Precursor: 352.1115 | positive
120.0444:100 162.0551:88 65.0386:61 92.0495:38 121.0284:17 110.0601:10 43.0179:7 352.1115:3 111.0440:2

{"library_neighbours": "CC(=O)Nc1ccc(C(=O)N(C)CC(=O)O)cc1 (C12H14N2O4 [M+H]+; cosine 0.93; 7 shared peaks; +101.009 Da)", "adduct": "[M+H]+", "candidate_formulas": "C19H17N3O2S (+0.2 ppm), C9H22ClN3O9 (-0.7 ppm), C10H23ClFN3O5S (+3.2 ppm), C14H17F4N3OS (+3.9 ppm), C18H22ClNO2S (-5.0 ppm); 47 CHNOPSFCl formulas within 5 ppm", "formula": "C19H17N3O2S", "groups": "amide; aniline nitrogen; benzene ring; thiophene", "smiles": "CC(=O)Nc1ccc(C(=O)Nc2cc(-c3cccs3)ccc2N)cc1", "instrument": "Orbitrap ID-X, MSn scans merged into one pseudo-MS2", "collision_energy": "merged NCE 15/20/40/60"}
